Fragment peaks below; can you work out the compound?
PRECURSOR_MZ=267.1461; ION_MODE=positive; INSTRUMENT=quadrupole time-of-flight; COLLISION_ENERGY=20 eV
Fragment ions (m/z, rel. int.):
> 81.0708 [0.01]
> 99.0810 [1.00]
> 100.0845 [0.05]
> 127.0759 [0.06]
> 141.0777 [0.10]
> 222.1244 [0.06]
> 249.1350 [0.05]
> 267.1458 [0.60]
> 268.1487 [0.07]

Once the [M+H]+ adduct is accounted for, M = 267.1461 - 1.0073 = 266.1388 Da.
With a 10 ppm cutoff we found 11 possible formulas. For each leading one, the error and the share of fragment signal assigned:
C9H19FN4O4 -0.8 ppm, 84%
C10H23N2O4P -2.7 ppm, 91%
C12H18N4O3 +3.5 ppm, 91%
C10H15FN8 -5.8 ppm, 79%
C7H19ClN8O +6.7 ppm, 84%
Result: C12H18N4O3 (+3.5 ppm, RDBE 6). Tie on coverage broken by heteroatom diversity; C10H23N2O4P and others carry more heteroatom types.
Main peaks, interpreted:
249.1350 C12H17N4O2+, loss of water (H2O)
222.1244 C11H16N3O2+, loss of formamide (or NH3 + CO) (CH3NO)
141.0777 C5H9N4O+, loss of C7H10O2
127.0759 C7H11O2+, loss of C5H8N4O
99.0810 C6H11O+, loss of C6H8N4O2
Fragment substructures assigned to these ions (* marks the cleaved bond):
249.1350 *CCCC(C)(C*)C(=O)Nc1cnn(CC(N)=O)c1
222.1244 *Cn1cc(NC(=O)C2(C)CCCOC2)cn1
141.0777 *Nc1cnn(CC(N)=O)c1
127.0759 *C(=O)C1(C)CCCOC1
Identity: N-[1-(carbamoylmethyl)-1H-pyrazol-4-yl]-3-methyloxane-3-carboxamide, C12H18N4O3, structure CC1(C(=O)Nc2cnn(CC(N)=O)c2)CCCOC1.
